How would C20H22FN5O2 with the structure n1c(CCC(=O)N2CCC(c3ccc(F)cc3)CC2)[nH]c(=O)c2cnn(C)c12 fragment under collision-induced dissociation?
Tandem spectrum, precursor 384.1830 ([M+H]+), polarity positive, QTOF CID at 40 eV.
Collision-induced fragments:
- abundant (>30%): 177.078, 205.073 [C9H9N4O2+]
- less abundant (5-30%): 180.119 [C11H15FN+]
- low abundance (<5%): 124.051, 159.067 [C8H7N4+]
